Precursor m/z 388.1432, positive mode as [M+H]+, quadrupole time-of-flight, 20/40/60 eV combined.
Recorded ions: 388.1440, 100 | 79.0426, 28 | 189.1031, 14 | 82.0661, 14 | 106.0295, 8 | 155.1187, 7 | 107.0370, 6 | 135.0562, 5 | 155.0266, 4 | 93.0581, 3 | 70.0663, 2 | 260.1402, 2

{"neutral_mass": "387.1350", "formula": "C20H22ClN3O3", "smiles": "CC(Oc1ccccc1Cl)C(=O)NC1CCN(C(=O)c2ccncc2)CC1"}
